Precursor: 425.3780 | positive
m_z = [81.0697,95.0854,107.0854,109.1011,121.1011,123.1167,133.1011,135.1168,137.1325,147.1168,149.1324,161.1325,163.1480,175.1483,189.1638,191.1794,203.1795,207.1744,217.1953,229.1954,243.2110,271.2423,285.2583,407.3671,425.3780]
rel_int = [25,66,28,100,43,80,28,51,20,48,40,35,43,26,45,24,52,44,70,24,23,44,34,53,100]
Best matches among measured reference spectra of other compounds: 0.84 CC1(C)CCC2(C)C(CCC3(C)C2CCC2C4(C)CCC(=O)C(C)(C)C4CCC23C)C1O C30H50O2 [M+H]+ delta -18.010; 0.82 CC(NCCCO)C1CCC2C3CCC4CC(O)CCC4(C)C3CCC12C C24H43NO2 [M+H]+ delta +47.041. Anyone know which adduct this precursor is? [M+H-2H2O]+. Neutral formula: C30H52O3. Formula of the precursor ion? C30H49O+. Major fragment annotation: 217.1953 C16H25+, 123.1167 C9H15+, 109.1011 C8H13+. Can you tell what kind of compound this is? Triterpenoids. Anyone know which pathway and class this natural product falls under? Terpenoids; Triterpenoids. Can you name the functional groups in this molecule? alcohol; steroid-type tetracycle; prenyl. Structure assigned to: Protopanaxadiol. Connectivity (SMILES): CC(C)=CCCC(C)(O)C1CCC2(C)C1C(O)CC1C3(C)CCC(O)C(C)(C)C3CCC12C. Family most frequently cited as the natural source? Betulaceae. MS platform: Orbitrap ID-X. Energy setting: NCE 30.
